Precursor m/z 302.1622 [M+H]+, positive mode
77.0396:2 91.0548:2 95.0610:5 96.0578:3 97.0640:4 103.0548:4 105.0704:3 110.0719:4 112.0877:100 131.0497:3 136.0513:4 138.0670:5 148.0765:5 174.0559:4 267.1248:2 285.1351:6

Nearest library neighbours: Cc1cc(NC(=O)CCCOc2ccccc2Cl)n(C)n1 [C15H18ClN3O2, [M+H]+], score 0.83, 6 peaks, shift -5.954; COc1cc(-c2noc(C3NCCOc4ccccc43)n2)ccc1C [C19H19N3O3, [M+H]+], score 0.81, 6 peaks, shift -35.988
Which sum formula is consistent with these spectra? C15H19N5O2
Assign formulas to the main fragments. 285.1351 C15H17N4O2+; 112.0877 C5H10N3+; 95.0610 C5H7N2+
Common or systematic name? 3-(2-{[(1,4-dimethyl-1H-pyrazol-3-yl)carbamoyl]amino}ethyl)benzamide
Inferred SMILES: Cc1cn(C)nc1NC(=O)NCCc1cccc(C(N)=O)c1
Instrument: Bruker timsTOF Pro 2
CE: stepped 20/40/60 eV
Collision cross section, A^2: 166.6
